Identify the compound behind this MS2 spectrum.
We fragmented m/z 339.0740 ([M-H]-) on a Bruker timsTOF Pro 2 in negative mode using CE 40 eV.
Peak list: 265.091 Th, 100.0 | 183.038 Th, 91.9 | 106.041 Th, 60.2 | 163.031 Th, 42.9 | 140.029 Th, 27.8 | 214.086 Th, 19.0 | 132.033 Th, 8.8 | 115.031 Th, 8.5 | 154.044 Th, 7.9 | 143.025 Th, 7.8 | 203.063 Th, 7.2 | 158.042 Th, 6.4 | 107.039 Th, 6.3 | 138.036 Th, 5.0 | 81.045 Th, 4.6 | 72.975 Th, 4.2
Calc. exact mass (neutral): 340.0806
Write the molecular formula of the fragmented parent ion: C14H13F2N4O2S-
Label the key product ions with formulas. 158.042 C7H6F2NO-, 140.029 C5H6N3S-, 138.036 C7H5FNO-, 106.041 C5H4N3-, 72.975 C2HOS-
Ion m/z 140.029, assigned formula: C5H6N3S-
What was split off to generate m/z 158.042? C7H7N3OS
Neutral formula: C14H14F2N4O2S
Determine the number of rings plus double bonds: 9
Which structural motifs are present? amide; aniline nitrogen; thioether; benzene ring; pyrimidine
Structure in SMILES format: c1cc(OC(F)F)ccc1NC(=O)CSc1nc(C)cc(N)n1
Identified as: 2-[(4-amino-6-methylpyrimidin-2-yl)sulfanyl]-N-[4-(difluoromethoxy)phenyl]acetamide
